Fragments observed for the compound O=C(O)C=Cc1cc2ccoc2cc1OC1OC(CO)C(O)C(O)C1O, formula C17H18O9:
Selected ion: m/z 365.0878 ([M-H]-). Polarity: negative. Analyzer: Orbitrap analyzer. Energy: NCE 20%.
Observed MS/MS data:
365.0869	7
203.0339	100
159.0443	26
119.0343	4
113.0238	2
101.0238	5
89.0238	6
71.0132	4
59.0132	6
